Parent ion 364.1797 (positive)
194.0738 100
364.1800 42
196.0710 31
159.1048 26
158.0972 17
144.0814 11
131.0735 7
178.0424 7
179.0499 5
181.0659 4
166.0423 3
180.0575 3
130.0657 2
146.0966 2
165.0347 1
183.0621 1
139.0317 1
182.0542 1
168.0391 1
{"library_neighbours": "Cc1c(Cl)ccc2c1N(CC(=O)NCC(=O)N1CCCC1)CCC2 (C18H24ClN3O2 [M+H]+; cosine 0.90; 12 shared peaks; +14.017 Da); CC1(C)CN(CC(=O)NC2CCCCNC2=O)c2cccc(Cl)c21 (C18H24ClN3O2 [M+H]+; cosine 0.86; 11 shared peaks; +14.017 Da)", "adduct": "[M+H]+", "candidate_formulas": "C17H31ClNO3P (-1.6 ppm), C19H26ClN3O2 (+2.9 ppm), C14H23F6N3O (-5.8 ppm), C11H27F2N5O4S (-7.6 ppm), C9H21F4N9O2 (-8.3 ppm); 54 CHNOPSFCl formulas within 10 ppm", "formula": "C19H26ClN3O2", "fragments": "194.0738 C11H13ClN+, 178.0424 C10H9ClN+, 159.1048 C11H13N+, 158.0972 C11H12N+, 144.0814 C10H10N+, 131.0735 C9H9N+", "smiles": "CC(=O)NC1CCCN(C(=O)CN2CCCc3ccc(Cl)c(C)c32)C1", "name": "N-{1-[2-(7-chloro-8-methyl-1,2,3,4-tetrahydroquinolin-1-yl)acetyl]piperidin-3-yl}acetamide", "instrument": "Bruker timsTOF Pro 2", "collision_energy": "20/40/60 eV combined", "ccs": "185.8"}
